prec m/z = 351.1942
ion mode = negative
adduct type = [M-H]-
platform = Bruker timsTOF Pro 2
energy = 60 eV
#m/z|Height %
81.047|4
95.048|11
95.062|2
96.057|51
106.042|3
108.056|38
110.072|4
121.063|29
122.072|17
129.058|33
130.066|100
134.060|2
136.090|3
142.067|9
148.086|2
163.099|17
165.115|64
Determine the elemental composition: C19H24N6O. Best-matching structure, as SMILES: Cc1cc(N2CCN(C(=O)NCCc3cc4ccccc4[nH]3)CC2)n[nH]1.
